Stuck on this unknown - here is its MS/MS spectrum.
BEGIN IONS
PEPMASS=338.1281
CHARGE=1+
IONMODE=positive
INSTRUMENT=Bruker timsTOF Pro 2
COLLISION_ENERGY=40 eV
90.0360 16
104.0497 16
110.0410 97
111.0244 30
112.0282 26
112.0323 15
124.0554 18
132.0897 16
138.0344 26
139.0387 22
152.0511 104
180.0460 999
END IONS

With [M+Na]+ as the ion type, we get M = 338.1281 - 22.9892 = 315.1389.
Formula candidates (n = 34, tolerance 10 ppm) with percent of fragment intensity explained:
C10H18FN9S -0.4 ppm, 100%
C17H18FN3O2 +1.8 ppm, 100%
C12H21N5O3S +7.5 ppm, 100%
Coverage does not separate C17H18FN3O2 from C10H18FN9S; the formula is C17H18FN3O2 (+1.8 ppm, RDBE 10).
Fragment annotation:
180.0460 C9H7FNO2+, loss of C8H11N2Na
152.0511 C8H7FNO+, loss of C9H11N2NaO
111.0244 C6H4FO+, loss of C11H14N3NaO
110.0410 C6H5FN+, loss of C11H13N2NaO2
Formula C17H18FN3O2 - structure O=C(NC1CCOc2c(F)cccc21)c1cc2n(n1)CCCC2.
Other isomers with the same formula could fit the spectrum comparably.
